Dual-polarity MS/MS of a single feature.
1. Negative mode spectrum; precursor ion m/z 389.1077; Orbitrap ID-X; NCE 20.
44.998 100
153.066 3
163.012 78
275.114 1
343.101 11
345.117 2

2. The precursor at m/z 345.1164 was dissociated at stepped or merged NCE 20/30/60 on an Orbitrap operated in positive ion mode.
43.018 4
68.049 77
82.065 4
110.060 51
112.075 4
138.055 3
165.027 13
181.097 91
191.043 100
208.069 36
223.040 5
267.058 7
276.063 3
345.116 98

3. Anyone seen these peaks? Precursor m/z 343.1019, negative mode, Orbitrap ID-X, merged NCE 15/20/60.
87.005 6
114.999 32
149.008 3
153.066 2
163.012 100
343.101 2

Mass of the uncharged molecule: 344.1095 from 389.1077 as [M+HCOO]-, 344.1091 from 345.1164 as [M+H]+, 344.1092 from 343.1019 as [M-H]-.
{"formula": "C14H15F3N4O3", "fragments": "from the [M+H]+ precursor, 208.069 C7H9F3N3O+; 191.043 C7H6F3N2O+; 181.097 C9H13N2O2+; 110.060 C6H8NO+; 68.049 C4H6N+", "smiles": "Cc1noc(C)c1CC(=O)NCCn1nc(C(F)(F)F)ccc1=O"}
